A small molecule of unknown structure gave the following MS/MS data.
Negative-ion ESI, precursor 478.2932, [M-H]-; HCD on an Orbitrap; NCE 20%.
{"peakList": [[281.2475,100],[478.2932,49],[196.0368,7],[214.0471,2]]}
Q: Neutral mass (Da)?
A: 479.3012
Q: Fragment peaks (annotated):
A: 281.2475 C18H33O2-
Q: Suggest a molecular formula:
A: C23H46NO7P
Q: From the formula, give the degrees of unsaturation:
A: 2
Q: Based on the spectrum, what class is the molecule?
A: Lipids and lipid-like molecules > Glycerophospholipids
Q: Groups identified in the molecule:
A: ester, alcohol, primary amine, phosphate, long alkyl chain
Q: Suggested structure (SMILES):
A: CCCCCCCCC=CCCCCCCCC(=O)OCC(O)COP(=O)(O)OCCN
Q: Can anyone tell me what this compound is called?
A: LPE 18:1
